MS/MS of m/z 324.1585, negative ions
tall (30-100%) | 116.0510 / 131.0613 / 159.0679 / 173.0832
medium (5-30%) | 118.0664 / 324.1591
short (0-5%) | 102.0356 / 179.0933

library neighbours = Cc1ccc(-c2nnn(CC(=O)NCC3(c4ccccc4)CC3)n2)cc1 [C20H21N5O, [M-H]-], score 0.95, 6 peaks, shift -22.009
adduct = [M-H]-
candidate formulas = C16H19N7O (+2.1 ppm), C15H24ClN5O (-3.6 ppm), C12H25ClFN5O2 (-7.1 ppm), C10H24ClN7O3 (+8.8 ppm); 33 CHNOPSFCl formulas within 10 ppm
formula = C16H19N7O
name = 2-[5-(2-methylphenyl)-2H-1,2,3,4-tetrazol-2-yl]-N-(1,3,5-trimethyl-1H-pyrazol-4-yl)acetamide
smiles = Cc1ccccc1-c1nnn(CC(=O)Nc2c(C)nn(C)c2C)n1
instrument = Bruker timsTOF Pro 2
collision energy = stepped 20/40/60 eV
ccs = 185.1
